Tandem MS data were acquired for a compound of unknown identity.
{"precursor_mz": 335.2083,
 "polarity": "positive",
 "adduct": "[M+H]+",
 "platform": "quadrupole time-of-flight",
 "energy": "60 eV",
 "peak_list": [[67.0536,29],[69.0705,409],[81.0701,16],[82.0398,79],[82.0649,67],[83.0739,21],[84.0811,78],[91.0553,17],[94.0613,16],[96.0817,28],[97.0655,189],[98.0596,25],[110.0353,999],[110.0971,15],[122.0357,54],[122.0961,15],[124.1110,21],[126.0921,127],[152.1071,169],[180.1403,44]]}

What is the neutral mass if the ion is [M+H]+? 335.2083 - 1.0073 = 334.2010 Da.
The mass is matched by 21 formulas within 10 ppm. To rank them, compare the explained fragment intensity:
C17H26N4O3 +1.6 ppm, 100%
C10H23FN10O2 +6.2 ppm, 100%
C15H31N2O4P -3.4 ppm, 99%
C13H22N10O +9.6 ppm, 99%
C11H27N8O2P +4.7 ppm, 98%
Tie-break: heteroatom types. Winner C17H26N4O3 (+1.6 ppm, RDBE 7); runner-up C10H23FN10O2 needs more element kinds.
Interpreting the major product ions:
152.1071 C9H14NO+, loss of C8H13N3O2
126.0921 C7H12NO+, loss of C10H15N3O2
110.0353 C4H4N3O+, loss of C13H23NO2
97.0655 C6H9O+, loss of C11H18N4O2
84.0811 C5H10N+, loss of C12H17N3O3; tetrahydropyridinium (piperidine type)
82.0398 C3H4N3+, loss of C14H23NO3
69.0705 C5H9+, loss of C12H18N4O3
Matched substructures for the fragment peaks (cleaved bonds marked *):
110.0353 *C(=O)c1ncn(*)c1N
97.0655 *C(=O)C1(C)CCC1
84.0811 *C1CCN(*)CC1
82.0398 *c1ncn(*)c1N
Confirmed: C1CN(C(=O)C2(C)CCC2)CCC1n1cnc(C(=O)OCC)c1N (C17H26N4O3).
